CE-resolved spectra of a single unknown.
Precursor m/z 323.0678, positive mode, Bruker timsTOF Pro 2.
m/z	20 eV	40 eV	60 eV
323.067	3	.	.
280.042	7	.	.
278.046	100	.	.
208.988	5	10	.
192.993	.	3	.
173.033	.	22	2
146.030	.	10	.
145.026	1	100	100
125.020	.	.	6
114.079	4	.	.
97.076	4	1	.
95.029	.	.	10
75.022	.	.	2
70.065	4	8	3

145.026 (C7H4F3+) becomes the base peak at high energy, while 278.046 (C11H11F3NO2S+) holds that role at low energy.
Which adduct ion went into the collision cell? [M+H]+. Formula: C12H13F3N2O3S. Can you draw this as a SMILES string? C(F)(F)(F)c1cccc(S(=O)(=O)N(CC=C)CC(N)=O)c1.
